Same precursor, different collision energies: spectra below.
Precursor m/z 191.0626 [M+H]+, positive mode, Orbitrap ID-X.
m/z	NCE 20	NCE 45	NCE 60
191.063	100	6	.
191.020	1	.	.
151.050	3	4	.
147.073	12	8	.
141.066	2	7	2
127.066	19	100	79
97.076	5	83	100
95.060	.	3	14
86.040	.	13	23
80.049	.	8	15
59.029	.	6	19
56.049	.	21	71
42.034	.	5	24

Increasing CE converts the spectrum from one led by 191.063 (C7H9F2N2O2+) to one led by 97.076 (C5H9N2+).
FORMULA: C7H8F2N2O2
SMILES: Cc1nn(C)c(C(F)F)c1C(=O)O
NAME: 5-(difluoromethyl)-1,3-dimethyl-1H-pyrazole-4-carboxylic acid
